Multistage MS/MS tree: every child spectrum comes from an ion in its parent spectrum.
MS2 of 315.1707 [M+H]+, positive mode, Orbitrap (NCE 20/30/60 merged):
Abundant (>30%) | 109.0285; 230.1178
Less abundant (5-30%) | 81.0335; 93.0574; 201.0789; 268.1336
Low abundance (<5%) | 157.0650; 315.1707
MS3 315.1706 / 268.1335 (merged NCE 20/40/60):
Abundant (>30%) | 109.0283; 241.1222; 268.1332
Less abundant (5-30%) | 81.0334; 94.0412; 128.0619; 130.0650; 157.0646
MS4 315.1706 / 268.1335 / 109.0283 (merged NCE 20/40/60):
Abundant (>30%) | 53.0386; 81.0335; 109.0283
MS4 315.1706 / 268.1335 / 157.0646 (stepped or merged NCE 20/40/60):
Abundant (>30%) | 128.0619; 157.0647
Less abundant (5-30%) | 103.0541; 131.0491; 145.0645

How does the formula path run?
C18H23N2O3+, minus CH5NO gives C17H18NO2+, minus C11H13N gives C6H5O2+
C18H23N2O3+, minus CH5NO gives C17H18NO2+, minus C6H9NO gives C11H9O+
Q: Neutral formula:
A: C18H22N2O3
Q: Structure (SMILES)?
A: CCOc1ccc(Oc2ccc(NC(=O)C(C)CN)cc2)cc1
